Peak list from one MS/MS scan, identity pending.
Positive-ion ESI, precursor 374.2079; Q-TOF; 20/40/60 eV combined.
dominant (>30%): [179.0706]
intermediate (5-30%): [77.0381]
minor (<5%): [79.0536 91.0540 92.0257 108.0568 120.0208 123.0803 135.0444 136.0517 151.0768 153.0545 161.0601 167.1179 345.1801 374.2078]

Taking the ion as [M+H]+, the neutral mass is 374.2079 - 1.0073 = 373.2006 Da.
10 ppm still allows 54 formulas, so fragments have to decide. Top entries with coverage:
C13H27N9O2S -0.6 ppm, 100%
C20H27N3O4 +1.3 ppm, 100%
C14H28N7O3P +4.0 ppm, 100%
Parsimony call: C20H27N3O4 (+1.3 ppm, RDBE 9) beats C13H27N9O2S, which covers the fragments equally but needs more heteroatom kinds.
Identify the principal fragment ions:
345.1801 C19H25N2O4+, loss of CH3N
179.0706 C10H11O3+, loss of C10H17N3O
153.0545 C8H9O3+, loss of C12H19N3O
151.0768 C9H11O2+, loss of C11H17N3O2
77.0381 C6H5+, loss of C14H23N3O4; phenyl
Annotated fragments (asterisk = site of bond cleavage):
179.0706 *Cc1cc(OC)c2c(c1)OCCO2
153.0545 *Oc1cc(*)cc2c1OCCO2
151.0768 *Cc1cc(*)c2c(c1)OCCO2
Final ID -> CCn1nccc1C1OCCC1CNCc1cc(OC)c2c(c1)OCCO2 | C20H27N3O4
